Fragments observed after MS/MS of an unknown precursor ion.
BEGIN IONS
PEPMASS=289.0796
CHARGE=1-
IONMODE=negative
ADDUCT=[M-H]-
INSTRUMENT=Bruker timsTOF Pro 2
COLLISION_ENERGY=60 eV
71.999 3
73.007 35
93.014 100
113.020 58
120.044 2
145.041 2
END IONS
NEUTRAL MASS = 290.0867
PRECURSOR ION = C15H11F2N2O2-
FRAGMENTS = 113.020 C6H3F2-; 93.014 C6H2F-; 73.007 C6H-
FORMULA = C15H12F2N2O2
RDBE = 10
GROUPS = amide; benzene ring; pyridine; aryl fluoride
SMILES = O=C(Nc1cnc2c(c1)COCC2)c1ccc(F)c(F)c1
